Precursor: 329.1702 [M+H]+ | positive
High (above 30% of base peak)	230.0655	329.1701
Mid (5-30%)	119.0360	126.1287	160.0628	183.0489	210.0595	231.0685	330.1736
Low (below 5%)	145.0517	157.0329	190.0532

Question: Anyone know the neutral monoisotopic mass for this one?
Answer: 328.1623
Question: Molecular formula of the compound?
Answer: C14H19F3N6
Question: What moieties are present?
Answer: tertiary amine, imidazole, pyrimidine, trifluoromethyl
Question: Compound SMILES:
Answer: FC(F)(F)c1nc(NCCN2CCCCCC2)c2nc[nH]c2n1
Question: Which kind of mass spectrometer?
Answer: Bruker timsTOF Pro 2
Question: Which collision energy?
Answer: 20/40/60 eV combined
Question: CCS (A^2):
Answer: 168.2
